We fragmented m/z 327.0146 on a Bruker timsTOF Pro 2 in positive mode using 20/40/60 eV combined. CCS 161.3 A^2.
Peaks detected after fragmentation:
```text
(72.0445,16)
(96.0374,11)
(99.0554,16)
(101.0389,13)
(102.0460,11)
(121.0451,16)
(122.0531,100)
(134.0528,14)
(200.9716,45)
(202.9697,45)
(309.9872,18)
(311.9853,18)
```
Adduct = [M+H]+
Neutral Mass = 326.0066
Formula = C13H12BrFN2O2
Fragments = 309.9872 C13H10BrFNO2+; 200.9716 C8H7BrF+; 134.0528 C9H7F+; 122.0531 C8H7F+; 121.0451 C8H6F+; 101.0389 C8H5+; 99.0554 C4H7N2O+; 72.0445 C3H6NO+
Rdbe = 8
Groups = amide; benzene ring; aryl fluoride; aryl bromide
Smiles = Cc1oncc1NC(=O)CCc1cc(F)ccc1Br
